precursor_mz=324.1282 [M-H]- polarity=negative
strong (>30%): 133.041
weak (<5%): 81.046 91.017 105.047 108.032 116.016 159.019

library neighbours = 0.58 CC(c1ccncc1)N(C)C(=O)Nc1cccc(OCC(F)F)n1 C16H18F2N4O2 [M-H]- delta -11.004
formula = C14H17F2N5O2
precursor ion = C14H16F2N5O2-
fragments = 133.041 C7H5N2O-
smiles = Cn1cc(CN(C)C(=O)Nc2cccc(OCC(F)F)n2)cn1
name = 1-[6-(2,2-difluoroethoxy)pyridin-2-yl]-3-methyl-3-[(1-methyl-1H-pyrazol-4-yl)methyl]urea
instrument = Bruker timsTOF Pro 2
collision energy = 40 eV
ccs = 174.9
